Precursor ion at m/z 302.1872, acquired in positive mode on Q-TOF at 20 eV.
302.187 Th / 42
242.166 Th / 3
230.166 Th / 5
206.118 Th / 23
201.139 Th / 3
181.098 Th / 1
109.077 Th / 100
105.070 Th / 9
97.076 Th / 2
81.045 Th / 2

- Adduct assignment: [M+H]+
- Formula: C17H23N3O2
- Please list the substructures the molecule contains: carboxylic acid; tertiary amine; benzene ring; imidazole
- Resolved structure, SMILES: CCn1ccnc1CN(CCC(=O)O)Cc1cccc(C)c1
